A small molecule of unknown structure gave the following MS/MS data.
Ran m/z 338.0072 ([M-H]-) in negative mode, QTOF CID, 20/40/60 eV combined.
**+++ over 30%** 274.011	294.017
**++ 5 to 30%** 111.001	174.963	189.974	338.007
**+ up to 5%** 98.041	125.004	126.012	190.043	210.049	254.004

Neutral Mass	339.0144
Precursor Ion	C12H11ClF2NO4S-
Fragments	294.017 C11H11ClF2NO2S-; 274.011 C11H10ClFNO2S-; 189.974 C6H5ClNO2S-; 174.963 C6H4ClO2S-; 111.001 C6H4Cl-
Formula	C12H12ClF2NO4S
Smiles	O=C(O)c1ccc(S(=O)(=O)NC2CCCC2(F)F)c(Cl)c1
